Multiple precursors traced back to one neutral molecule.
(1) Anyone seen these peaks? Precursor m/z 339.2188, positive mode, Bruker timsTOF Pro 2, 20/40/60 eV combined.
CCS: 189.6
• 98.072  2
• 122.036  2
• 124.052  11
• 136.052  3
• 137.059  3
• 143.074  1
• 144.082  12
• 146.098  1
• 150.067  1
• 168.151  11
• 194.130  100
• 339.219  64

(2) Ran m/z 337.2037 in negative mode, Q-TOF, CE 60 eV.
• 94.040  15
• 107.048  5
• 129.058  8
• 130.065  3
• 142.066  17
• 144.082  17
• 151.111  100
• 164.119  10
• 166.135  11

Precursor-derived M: 338.2115 from 339.2188 as [M+H]+, 338.2110 from 337.2037 as [M-H]-.
1. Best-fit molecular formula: C20H26N4O
2. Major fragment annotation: from the [M-H]- precursor, 166.135 C9H16N3-, 164.119 C9H14N3-, 144.082 C10H10N-, 142.066 C10H8N-, 94.040 C4H4N3-
3. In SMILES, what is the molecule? Cc1cccc2[nH]cc(CC(=O)Nc3cc(CCC(C)C)nn3C)c12
